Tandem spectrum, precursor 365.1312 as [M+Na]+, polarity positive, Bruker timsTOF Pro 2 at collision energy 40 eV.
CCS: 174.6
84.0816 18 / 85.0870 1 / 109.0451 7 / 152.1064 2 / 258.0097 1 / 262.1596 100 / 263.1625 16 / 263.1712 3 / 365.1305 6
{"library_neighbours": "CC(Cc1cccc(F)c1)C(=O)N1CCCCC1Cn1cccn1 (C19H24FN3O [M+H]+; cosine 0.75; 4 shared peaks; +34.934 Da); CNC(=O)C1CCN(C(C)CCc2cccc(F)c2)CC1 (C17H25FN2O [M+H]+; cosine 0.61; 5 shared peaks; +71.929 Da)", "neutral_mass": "342.1413", "formula": "C16H23FN2O3S", "diagnostic_ions": "109.0451 = fluorobenzyl", "smiles": "N1(C(=O)CC(C)Cc2cccc(F)c2)CCCC1CS(N)(=O)=O"}
